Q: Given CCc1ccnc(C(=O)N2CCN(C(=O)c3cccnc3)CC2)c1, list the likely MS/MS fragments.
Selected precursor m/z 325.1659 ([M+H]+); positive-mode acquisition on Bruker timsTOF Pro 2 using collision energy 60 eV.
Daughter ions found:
MZ, Height [%], label
77.0356, 10, 
77.0388, 38, C6H5+
78.0336, 100, C5H4N+
79.0567, 9, 
106.0268, 15, 
106.0651, 75, C7H8N+
124.0754, 8, 
Ion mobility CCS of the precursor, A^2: 176.6
